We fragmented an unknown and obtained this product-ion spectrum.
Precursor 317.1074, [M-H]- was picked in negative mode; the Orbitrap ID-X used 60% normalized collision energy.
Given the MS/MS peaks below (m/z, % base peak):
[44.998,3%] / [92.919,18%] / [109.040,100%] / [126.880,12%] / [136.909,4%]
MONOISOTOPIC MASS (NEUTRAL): 318.1150. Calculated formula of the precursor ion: C15H17N4O2S-. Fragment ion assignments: 109.040 C5H5N2O-. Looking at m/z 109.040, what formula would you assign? C5H5N2O-. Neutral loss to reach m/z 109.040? C10H12N2OS. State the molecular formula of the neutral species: C15H18N4O2S. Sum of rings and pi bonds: 9. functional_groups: urea, piperidine, thiophene. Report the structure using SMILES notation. Cc1ccc(OC2CCN(C(=O)Nc3cccs3)CC2)nn1.
